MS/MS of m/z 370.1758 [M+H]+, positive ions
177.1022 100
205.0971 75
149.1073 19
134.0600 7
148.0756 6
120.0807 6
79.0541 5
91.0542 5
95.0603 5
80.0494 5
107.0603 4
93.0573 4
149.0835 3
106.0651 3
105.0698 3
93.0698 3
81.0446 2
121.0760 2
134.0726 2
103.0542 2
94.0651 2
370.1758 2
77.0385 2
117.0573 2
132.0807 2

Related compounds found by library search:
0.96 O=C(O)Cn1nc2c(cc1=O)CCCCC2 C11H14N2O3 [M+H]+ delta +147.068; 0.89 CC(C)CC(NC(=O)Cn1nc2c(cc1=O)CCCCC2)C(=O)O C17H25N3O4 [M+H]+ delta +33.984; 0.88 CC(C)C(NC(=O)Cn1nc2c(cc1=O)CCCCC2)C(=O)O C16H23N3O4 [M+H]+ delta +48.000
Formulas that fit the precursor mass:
C20H23N3O4 (-0.9 ppm), C15H23F4N3O3 (+2.6 ppm), C14H32N3O2PS2 (+3.2 ppm), C13H20F5N7 (-4.1 ppm); 32 CHNOPSFCl formulas within 5 ppm
What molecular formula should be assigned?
C20H23N3O4
Top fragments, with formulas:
205.0971 C11H13N2O2+; 177.1022 C10H13N2O+; 149.1073 C9H13N2+; 148.0756 C9H10NO+; 134.0600 C8H8NO+; 120.0807 C8H10N+; 91.0542 C7H7+; 79.0541 C6H7+
Diagnostic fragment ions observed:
120.0807 = phenylalanine immonium; 91.0542 = benzyl/tropylium
What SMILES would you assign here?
O=C(Cn1nc2c(cc1=O)CCCCC2)NC(Cc1ccccc1)C(=O)O
Instrument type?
Orbitrap ID-X, MSn scans merged into one pseudo-MS2
CE:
stepped or merged NCE 15/20/40/60
